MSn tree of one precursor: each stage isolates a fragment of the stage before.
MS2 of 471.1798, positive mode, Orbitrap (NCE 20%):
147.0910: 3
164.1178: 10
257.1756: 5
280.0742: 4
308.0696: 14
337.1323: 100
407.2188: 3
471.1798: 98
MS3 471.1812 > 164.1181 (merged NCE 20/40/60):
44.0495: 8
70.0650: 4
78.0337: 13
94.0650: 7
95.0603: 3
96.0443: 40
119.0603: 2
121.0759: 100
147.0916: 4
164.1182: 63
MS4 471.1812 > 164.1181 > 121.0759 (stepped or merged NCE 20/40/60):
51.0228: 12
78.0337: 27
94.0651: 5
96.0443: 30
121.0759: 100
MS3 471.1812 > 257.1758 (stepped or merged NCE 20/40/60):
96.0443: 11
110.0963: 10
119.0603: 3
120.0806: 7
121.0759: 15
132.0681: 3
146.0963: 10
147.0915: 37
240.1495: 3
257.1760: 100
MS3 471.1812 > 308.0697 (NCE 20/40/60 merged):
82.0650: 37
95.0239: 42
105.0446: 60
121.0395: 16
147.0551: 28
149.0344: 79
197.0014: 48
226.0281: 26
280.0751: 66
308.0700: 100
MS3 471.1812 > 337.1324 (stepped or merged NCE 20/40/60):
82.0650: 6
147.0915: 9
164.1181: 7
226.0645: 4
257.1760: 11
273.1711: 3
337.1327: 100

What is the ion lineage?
C22H27N6O4S+ -(C13H13N3O4S)-> C9H14N3+ -(C2H5N)-> C7H9N2+
C22H27N6O4S+ -(C7H6N2O4S)-> C15H21N4+
C22H27N6O4S+ -(C9H13N3)-> C13H14N3O4S+
C22H27N6O4S+ -(C7H6N2O)-> C15H21N4O3S+
Which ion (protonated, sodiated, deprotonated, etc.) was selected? [M+H]+. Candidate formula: C22H26N6O4S. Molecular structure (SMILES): O=C(C1CCN(S(=O)(=O)c2ccc(-c3ccn[nH]3)o2)CC1)N1CCN(c2ccccn2)CC1. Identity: 1-(1-{[5-(1H-PYRAZOL-5-YL)FURAN-2-YL]SULFONYL}PIPERIDINE-4-CARBONYL)-4-(PYRIDIN-2-YL)PIPERAZINE.
